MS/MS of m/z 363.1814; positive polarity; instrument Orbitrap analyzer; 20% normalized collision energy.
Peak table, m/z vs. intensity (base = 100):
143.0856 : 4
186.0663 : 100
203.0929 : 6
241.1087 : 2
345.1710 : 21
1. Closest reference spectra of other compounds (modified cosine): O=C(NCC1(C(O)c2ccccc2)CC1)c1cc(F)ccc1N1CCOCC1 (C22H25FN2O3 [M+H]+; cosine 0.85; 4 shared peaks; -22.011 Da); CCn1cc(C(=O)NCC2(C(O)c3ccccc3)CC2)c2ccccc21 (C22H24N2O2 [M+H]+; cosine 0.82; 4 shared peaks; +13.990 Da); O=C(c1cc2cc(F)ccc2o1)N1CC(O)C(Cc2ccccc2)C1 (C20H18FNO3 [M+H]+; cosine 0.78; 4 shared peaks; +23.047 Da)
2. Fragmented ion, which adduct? [M+H]+
3. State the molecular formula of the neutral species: C21H22N4O2
4. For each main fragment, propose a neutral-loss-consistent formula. 345.1710 C21H21N4O+; 203.0929 C10H11N4O+; 186.0663 C10H8N3O+; 143.0856 C11H11+
5. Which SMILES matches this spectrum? n1c(-c2cccnc2)c(C(=O)NCC2(C(O)c3ccccc3)CC2)cn1C
